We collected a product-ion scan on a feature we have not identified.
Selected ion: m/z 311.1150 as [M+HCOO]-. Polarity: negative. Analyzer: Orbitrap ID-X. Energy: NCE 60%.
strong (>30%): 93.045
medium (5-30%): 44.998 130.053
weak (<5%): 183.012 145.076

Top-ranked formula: C15H14N4O. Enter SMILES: Cn1ccc2cc(NC(=O)Nc3cccnc3)ccc21.
